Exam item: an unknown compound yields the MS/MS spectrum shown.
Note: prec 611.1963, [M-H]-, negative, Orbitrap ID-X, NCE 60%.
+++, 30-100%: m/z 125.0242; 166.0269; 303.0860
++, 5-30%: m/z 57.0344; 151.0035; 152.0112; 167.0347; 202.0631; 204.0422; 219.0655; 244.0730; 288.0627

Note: [M-H]- assumed; M = 611.1963 + 1.0073 = 612.2036 Da.
There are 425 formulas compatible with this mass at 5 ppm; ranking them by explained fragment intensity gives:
C25H36N6O8S2 0.0 ppm, 100%
C27H39F3O8S2 -0.4 ppm, 100%
C21H33FN6O14 -0.5 ppm, 100%
C28H36O15 -3.0 ppm, 100%
Candidate C28H36O15 preferred (-3.0 ppm, RDBE 11); candidates such as C25H36N6O8S2 achieve the same coverage only with more heteroatom kinds.
Identify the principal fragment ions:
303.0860 C16H15O6-, loss of C12H20O9
288.0627 C15H12O6-, loss of C13H23O9
244.0730 C14H12O4-, loss of C14H23O11
166.0269 C8H6O4-, loss of C20H29O11
125.0242 C6H5O3-, loss of C22H30O12
The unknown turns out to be neohesperidin dihydrochalcone; its formula is C28H36O15 and its SMILES is C1(O)C(O)C(C)OC(OC2C(Oc3cc(O)c(C(=O)CCc4ccc(OC)c(O)c4)c(O)c3)OC(CO)C(O)C2O)C1O.
Classify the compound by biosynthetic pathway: Shikimates and Phenylpropanoids / Flavonoids
